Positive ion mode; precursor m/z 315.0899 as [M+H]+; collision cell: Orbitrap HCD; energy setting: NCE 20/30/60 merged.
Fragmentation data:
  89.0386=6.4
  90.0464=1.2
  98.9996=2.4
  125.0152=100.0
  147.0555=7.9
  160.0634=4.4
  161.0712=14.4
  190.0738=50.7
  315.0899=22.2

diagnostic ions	125.0152 = chlorobenzyl
formula	C17H15ClN2O2
groups	methoxy, aniline nitrogen, benzene ring, pyridine, aryl chloride
smiles	COc1cc(N)c2nc(OCc3cccc(Cl)c3)ccc2c1
name	2-[(3-chlorobenzyl)oxy]-6-methoxy-8-quinolinylamine
